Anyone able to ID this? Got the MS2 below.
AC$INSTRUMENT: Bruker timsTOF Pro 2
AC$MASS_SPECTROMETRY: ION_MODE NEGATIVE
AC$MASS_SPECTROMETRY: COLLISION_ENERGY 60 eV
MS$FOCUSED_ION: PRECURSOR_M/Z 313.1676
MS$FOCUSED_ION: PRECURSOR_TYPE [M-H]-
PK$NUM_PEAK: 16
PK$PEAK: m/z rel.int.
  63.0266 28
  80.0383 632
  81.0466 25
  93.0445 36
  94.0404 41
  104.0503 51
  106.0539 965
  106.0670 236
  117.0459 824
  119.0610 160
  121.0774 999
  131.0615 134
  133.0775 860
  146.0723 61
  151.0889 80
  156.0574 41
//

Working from [M-H]-: M = 313.1676 + 1.0073 = 314.1749 Da.
Of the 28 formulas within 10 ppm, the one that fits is C17H22N4O2 (+1.9 ppm, RDBE 9).
Peak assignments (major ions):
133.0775 C8H9N2-, loss of C9H12N2O2
121.0774 C7H9N2-, loss of C10H12N2O2
117.0459 C7H5N2-, loss of C10H16N2O2
106.0539 C6H6N2-, loss of C11H15N2O2
80.0383 C4H4N2-, loss of C13H17N2O2
Annotation: c1(CCNC(=O)C2CCCOC2c2ncc[nH]2)ncccc1C, C17H22N4O2
